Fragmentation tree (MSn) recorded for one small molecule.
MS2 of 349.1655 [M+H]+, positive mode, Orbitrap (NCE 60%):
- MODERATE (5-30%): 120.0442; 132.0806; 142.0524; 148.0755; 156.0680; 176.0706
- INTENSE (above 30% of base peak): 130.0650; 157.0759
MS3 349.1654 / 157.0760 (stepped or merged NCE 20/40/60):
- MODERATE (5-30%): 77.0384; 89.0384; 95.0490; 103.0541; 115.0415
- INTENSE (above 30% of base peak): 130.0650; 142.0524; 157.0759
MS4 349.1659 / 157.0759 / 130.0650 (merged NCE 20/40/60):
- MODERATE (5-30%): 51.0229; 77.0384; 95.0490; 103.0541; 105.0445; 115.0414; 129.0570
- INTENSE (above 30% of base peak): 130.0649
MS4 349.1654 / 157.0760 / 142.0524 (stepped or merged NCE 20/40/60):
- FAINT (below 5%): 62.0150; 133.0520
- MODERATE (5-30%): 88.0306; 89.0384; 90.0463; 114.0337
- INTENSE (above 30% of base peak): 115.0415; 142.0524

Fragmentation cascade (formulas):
C20H21N4O2+, minus C10H12N2O2 gives C10H9N2+, minus CHN gives C9H8N+
C20H21N4O2+, minus C10H12N2O2 gives C10H9N2+, minus CH3 gives C9H6N2+
{"formula": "C20H20N4O2", "smiles": "Cc1[nH]c2ccccc2c1C=NNC(=O)CCC(=O)Nc1ccccc1"}
